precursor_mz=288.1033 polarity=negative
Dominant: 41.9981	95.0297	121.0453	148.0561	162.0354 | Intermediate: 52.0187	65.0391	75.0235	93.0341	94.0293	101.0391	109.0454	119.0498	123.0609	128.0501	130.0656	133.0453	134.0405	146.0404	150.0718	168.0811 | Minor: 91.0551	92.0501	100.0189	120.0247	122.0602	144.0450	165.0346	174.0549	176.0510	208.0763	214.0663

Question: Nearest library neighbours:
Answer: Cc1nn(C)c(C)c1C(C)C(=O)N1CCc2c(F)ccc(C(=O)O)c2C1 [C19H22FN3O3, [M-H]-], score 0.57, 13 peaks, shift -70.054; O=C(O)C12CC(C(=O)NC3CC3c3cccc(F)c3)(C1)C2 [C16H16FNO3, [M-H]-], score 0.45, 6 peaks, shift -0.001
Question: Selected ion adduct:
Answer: [M-H]-
Question: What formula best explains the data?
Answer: C16H16FNO3
Question: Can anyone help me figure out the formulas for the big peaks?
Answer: 148.0561 C9H7FN-, 133.0453 C9H6F-, 130.0656 C9H8N-, 121.0453 C8H6F-, 95.0297 C6H4F-, 65.0391 C5H5-, 52.0187 C3H2N-, 41.9981 CNO-
Question: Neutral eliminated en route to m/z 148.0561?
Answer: C7H8O3
Question: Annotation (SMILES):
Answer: O=C(O)c1ccc(F)c2c1CN(C(=O)C1CC=CC1)CC2
Question: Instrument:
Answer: Orbitrap ID-X
Question: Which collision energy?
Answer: NCE 60%
